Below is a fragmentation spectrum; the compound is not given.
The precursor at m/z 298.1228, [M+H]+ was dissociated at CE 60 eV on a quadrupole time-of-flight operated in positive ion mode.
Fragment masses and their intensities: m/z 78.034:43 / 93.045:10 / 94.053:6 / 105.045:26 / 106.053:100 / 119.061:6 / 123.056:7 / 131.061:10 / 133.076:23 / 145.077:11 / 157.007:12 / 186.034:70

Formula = C13H19N3O3S
Smiles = C1C(CO)CN1c1ccc(S(=O)(=O)NCC2CC2)cn1
Name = N-(cyclopropylmethyl)-6-[3-(hydroxymethyl)azetidin-1-yl]pyridine-3-sulfonamide
